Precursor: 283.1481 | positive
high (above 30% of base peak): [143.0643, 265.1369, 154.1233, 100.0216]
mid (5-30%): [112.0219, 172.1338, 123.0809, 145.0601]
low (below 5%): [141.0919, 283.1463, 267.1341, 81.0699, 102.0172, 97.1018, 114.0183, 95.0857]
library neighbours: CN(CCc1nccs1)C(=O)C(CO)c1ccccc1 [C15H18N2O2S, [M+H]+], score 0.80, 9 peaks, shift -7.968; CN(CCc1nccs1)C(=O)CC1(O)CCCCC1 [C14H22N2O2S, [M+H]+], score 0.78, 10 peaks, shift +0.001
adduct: [M+H]+
candidate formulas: C14H22N2O2S (+2.2 ppm), C13H27ClO2S (-4.3 ppm), C16H23ClO2 (+7.7 ppm); 21 CHNOPSFCl formulas within 10 ppm
formula: C14H22N2O2S
smiles: CN(CCc1nccs1)C(=O)CC1CCCCC1O
instrument: Bruker timsTOF Pro 2
collision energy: 20 eV
ccs: 162.8
